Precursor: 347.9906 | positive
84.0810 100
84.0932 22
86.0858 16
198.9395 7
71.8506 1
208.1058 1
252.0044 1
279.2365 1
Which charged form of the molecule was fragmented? [M+H]+. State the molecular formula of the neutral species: C12H14BrNO4S. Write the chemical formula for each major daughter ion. 198.9395 C7H4BrO2+, 84.0810 C5H10N+. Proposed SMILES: CCN(C1CC1)S(=O)(=O)c1ccc(C(=O)O)cc1Br. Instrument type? Bruker timsTOF Pro 2. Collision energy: 20 eV.
